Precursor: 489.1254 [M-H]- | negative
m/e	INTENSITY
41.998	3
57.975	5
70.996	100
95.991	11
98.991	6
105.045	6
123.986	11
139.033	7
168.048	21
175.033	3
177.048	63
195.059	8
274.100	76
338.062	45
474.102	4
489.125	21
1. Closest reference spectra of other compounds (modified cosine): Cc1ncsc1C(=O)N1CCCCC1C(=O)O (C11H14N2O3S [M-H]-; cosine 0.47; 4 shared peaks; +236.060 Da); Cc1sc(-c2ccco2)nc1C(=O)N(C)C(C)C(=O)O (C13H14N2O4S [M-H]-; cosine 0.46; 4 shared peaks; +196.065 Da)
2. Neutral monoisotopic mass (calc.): 490.1345
3. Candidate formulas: C20H31ClF3O4PS (+1.1 ppm), C18H30F3N2O4PS2 (-2.0 ppm), C22H26N4O5S2 (-3.6 ppm); 225 CHNOPSFCl formulas within 5 ppm
4. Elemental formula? C22H26N4O5S2
5. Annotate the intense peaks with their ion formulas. 274.100 C14H16N3OS-, 177.048 C9H9N2S-, 95.991 C4H2NS-
6. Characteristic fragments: 41.998 = cyanate
7. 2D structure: COc1ccc(NS(=O)(=O)c2cc(-c3nc(C)c(C(=O)N4CCCC4)s3)n(C)c2)c(OC)c1
8. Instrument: Orbitrap ID-X, MSn scans merged into one pseudo-MS2
9. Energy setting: stepped or merged NCE 20/40/45/60
